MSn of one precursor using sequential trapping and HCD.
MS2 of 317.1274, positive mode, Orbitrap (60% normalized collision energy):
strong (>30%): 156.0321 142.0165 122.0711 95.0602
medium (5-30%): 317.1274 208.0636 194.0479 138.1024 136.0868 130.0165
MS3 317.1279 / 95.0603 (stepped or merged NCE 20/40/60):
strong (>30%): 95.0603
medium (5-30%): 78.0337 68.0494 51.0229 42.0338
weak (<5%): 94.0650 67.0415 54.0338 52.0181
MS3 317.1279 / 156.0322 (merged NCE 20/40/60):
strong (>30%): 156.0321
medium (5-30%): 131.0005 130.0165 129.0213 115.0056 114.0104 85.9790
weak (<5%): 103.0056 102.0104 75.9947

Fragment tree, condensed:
C15H18ClN6+, minus C10H11ClN4 gives C5H7N2+
C15H18ClN6+, minus C9H11N3 gives C6H7ClN3+
Q: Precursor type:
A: [M+H]+
Q: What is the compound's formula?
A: C15H17ClN6
Q: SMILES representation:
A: Cc1ccc(N2CC3CN(c4ncc(Cl)cn4)CC3C2)nn1
